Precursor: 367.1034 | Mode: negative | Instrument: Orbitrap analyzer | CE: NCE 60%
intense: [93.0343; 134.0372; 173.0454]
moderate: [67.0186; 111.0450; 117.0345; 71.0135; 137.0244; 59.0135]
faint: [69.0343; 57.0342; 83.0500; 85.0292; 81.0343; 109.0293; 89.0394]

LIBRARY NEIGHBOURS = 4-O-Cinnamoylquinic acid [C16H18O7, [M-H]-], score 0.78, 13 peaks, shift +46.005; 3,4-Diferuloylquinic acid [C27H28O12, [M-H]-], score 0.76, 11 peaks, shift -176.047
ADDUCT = [M-H]-
NEUTRAL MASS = 368.1107
CANDIDATE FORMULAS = C17H20O9 (-0.2 ppm), C11H21N4O8P (+2.7 ppm), C12H20F4O8 (+3.4 ppm), C18H16N4O5 (-3.8 ppm), C11H21F4N2O5P (-4.7 ppm); 63 CHNOPSFCl formulas within 5 ppm
FORMULA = C17H20O9
DIAGNOSTIC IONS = 59.0135 = acetate or sugar cross-ring ion
NP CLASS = Shikimates and Phenylpropanoids / Phenylpropanoids (C6-C3) / Cinnamic acids and derivatives
GROUPS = carboxylic acid, ester, phenol, alcohol, methoxy, benzene ring
NAME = 4-Feruloylquinic acid
SMILES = COc1cc(C=CC(=O)OC2C(O)CC(O)(C(=O)O)CC2O)ccc1O
REPORTED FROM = Coffea canephora, Coffea arabica
